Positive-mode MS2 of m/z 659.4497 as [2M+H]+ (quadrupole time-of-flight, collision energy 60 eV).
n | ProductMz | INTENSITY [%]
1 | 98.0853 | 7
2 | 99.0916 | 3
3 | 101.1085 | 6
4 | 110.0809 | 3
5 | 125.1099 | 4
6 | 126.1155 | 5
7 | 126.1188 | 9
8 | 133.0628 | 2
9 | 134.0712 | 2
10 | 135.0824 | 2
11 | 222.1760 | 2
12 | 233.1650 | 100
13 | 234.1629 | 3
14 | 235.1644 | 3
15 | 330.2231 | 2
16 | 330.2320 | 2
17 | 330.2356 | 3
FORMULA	C18H27N5O
FRAGMENTS	126.1155 C7H14N2+; 125.1099 C7H13N2+; 101.1085 C5H13N2+; 99.0916 C5H11N2+; 98.0853 C5H10N2+
RDBE	8
SMILES	Cc1cccc(OCCN2CCN(Cc3nnc(C)n3C)CC2)c1
NAME	1-[(4,5-dimethyl-4H-1,2,4-triazol-3-yl)methyl]-4-[2-(3-methylphenoxy)ethyl]piperazine
